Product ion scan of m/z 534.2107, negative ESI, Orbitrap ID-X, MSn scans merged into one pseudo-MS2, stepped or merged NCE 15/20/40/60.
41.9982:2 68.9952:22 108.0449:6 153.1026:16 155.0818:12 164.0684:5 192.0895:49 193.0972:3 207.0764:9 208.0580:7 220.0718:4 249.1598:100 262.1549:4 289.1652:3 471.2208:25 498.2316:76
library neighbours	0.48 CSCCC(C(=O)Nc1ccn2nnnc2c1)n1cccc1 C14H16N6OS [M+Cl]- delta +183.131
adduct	[M+Cl]-
formula	C23H32F3N5O4
diagnostic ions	41.9982 = cyanate
name	Nirmatrelvir
smiles	N(C(=O)C(F)(F)F)C(C(=O)N1CC2C(C1C(=O)NC(C#N)CC1CCNC1=O)C2(C)C)C(C)(C)C
